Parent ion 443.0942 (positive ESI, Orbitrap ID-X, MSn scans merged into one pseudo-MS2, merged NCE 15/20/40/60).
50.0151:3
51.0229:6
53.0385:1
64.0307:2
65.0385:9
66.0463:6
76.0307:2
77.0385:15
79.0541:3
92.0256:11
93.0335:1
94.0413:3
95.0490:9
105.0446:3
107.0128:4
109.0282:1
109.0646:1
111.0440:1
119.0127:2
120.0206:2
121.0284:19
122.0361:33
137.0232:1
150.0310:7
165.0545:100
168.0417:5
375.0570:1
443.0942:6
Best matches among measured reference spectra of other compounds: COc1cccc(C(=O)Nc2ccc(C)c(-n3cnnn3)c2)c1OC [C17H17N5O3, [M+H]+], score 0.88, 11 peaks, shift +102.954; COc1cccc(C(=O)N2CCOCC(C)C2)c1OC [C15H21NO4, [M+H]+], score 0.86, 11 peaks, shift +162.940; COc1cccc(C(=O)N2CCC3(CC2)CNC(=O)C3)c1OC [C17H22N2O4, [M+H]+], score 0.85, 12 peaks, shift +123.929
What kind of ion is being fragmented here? [M+H]+
Which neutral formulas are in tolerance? C14H19FN2O13 (-0.4 ppm), C21H19ClN4O3S (+0.6 ppm), C14H19ClN10OS2 (-0.9 ppm), C21H21F3O3S2 (-3.4 ppm); 178 CHNOPSFCl formulas within 5 ppm
State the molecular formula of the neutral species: C21H19ClN4O3S
Annotated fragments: 165.0545 C9H9O3+; 121.0284 C7H5O2+; 95.0490 C6H7O+; 77.0385 C6H5+
Which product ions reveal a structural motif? 77.0385 = phenyl
In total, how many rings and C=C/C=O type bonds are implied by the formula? 14
Compound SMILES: COc1cccc(C(=O)N(CCn2cccn2)c2nc3c(Cl)cccc3s2)c1OC
